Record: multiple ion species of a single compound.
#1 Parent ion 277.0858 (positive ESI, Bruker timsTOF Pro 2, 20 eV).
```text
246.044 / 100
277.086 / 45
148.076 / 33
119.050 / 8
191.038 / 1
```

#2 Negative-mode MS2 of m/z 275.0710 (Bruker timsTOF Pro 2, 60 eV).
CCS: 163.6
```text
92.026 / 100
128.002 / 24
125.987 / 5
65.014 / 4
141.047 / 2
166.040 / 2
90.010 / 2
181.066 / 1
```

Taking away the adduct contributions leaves 276.0785 from 277.0858 as [M+H]+; 276.0783 from 275.0710 as [M-H]-.
Formula: C13H13ClN4O
Fragments: from the [M-H]- precursor, 128.002 C4H3ClN3-; 125.987 C4HClN3-; 92.026 C4H2N3-
Smiles: c1(CNc2ncncc2Cl)cccc(C(=O)NC)c1
